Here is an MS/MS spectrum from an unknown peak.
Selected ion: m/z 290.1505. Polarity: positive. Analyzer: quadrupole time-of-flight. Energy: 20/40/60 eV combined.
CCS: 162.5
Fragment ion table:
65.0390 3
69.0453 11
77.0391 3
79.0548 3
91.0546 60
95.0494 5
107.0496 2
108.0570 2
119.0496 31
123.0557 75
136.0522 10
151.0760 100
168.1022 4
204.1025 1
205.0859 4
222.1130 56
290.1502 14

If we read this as [M+H]+, the neutral should be 290.1505 - 1.0073 = 289.1432 Da.
Filtering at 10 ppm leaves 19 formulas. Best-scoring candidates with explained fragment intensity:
C8H19N9OS -0.4 ppm, 100%
C15H19N3O3 +2.0 ppm, 100%
C10H20ClN7O +5.0 ppm, 92%
C9H20N7O2P +5.6 ppm, 100%
C8H16FN9O2 +7.3 ppm, 100%
Coverage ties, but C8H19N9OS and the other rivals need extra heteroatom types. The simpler C15H19N3O3 is right (+2.0 ppm; RDBE 8).
Assigned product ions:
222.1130 C12H16NO3+, loss of C3H4N2
205.0859 C12H13O3+, loss of C3H7N3
151.0760 C9H11O2+, loss of C6H9N3O
136.0522 C6H6N3O+, loss of C9H14O2
123.0557 C6H7N2O+, loss of C9H13NO2
119.0496 C8H7O+, loss of C7H13N3O2
95.0494 C6H7O+, loss of C9H13N3O2
91.0546 C7H7+, loss of C8H13N3O3; benzyl/tropylium
69.0453 C3H5N2+, loss of C12H15NO3
Confirmed: COc1cc(CCNC(=O)CCn2cccn2)ccc1O (C15H19N3O3).
